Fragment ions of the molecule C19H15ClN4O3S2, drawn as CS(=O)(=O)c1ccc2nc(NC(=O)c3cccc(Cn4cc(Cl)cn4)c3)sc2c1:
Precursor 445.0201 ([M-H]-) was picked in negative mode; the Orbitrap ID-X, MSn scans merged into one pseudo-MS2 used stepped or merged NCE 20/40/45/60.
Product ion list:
445.018; 100
57.975; 83
366.033; 71
225.986; 63
162.996; 63
178.991; 28
135.986; 23
148.009; 14
